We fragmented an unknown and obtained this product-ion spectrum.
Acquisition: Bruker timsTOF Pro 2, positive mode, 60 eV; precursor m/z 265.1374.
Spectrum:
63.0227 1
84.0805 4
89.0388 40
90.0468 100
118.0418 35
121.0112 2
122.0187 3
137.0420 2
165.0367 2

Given [M+H]+, one obtains M = 265.1374 - 1.0073 = 264.1301 Da.
16 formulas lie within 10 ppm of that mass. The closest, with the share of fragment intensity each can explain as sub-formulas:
C14H20N2OS +1.9 ppm, 100%
C16H21ClO +7.7 ppm, 93%
C15H21O2P +8.4 ppm, 93%
Note: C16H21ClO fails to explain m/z 84.0805, but C14H20N2OS accounts for it as C5H10N+.
The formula C14H20N2OS best accounts for the observed fragments, at +1.9 ppm and RDBE 6.
Identify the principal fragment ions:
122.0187 C7H6S+, loss of C7H15N2O
118.0418 C8H6O+, loss of C6H15N2S
90.0468 C7H6+, loss of C7H15N2OS
89.0388 C7H5+, loss of C7H16N2OS
84.0805 C5H10N+, loss of C9H11NOS
Record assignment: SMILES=CSCc1ccc(C(=O)N2CCCC2CN)cc1; formula=C14H20N2OS
Stereochemistry: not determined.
